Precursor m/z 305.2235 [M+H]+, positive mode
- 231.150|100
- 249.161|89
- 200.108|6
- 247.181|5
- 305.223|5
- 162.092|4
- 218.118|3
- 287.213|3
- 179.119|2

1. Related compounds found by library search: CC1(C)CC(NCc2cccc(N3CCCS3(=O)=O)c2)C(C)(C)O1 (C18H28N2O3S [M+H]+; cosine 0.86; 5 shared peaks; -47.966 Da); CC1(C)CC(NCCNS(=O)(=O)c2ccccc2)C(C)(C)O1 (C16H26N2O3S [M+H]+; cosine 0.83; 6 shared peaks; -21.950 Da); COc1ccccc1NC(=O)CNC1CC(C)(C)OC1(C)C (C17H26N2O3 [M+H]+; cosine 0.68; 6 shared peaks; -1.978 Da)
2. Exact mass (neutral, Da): 304.2151
3. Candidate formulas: C16H33O3P (-1.7 ppm), C18H28N2O2 (+3.8 ppm), C13H26F2N6 (-8.1 ppm); 10 CHNOPSFCl formulas within 10 ppm
4. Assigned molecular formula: C18H28N2O2
5. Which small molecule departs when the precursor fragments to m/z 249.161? C4H8
6. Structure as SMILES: CNC(=O)c1cccc(CCNC2CC(C)(C)OC2(C)C)c1
7. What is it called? N-methyl-3-{2-[(2,2,5,5-tetramethyloxolan-3-yl)amino]ethyl}benzamide
8. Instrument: Bruker timsTOF Pro 2
9. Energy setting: 20 eV
10. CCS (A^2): 175.9
